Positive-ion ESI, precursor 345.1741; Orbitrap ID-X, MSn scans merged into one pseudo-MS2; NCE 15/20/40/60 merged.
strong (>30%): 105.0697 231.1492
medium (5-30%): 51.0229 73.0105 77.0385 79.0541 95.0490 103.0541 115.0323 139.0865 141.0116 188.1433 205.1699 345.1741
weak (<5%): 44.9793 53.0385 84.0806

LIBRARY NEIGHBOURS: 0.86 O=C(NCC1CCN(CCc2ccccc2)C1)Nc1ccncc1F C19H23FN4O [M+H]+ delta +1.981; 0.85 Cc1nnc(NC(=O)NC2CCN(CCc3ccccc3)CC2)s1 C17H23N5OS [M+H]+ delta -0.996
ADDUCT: [M+H]+
CANDIDATE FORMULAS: C10H20N10O4 (-0.2 ppm), C18H24N4OS (-0.8 ppm), C15H25FN4O2S (-4.1 ppm); 26 CHNOPSFCl formulas within 5 ppm
FORMULA: C18H24N4OS
FRAGMENTS: 231.1492 C14H19N2O+; 105.0697 C8H9+; 95.0490 C6H7O+; 79.0541 C6H7+; 51.0229 C4H3+
SMILES: Cc1cnc(NC(=O)NC2CCN(CCc3ccccc3)CC2)s1
